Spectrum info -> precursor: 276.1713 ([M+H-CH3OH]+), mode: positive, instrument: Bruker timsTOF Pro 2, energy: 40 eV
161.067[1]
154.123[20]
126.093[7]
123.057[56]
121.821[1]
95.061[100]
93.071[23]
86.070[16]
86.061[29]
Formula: C16H25N3O3
Fragments: 154.123 C9H16NO+; 123.057 C6H7N2O+; 95.061 C5H7N2+; 93.071 C7H9+; 86.061 C4H8NO+
Rdbe: 6
Groups: amide, methoxy, morpholine, pyrazole
Smiles: COC1CCCC1C1COCCN1C(=O)Cc1cnn(C)c1
Name: 1-[3-(2-methoxycyclopentyl)morpholin-4-yl]-2-(1-methyl-1H-pyrazol-4-yl)ethan-1-one
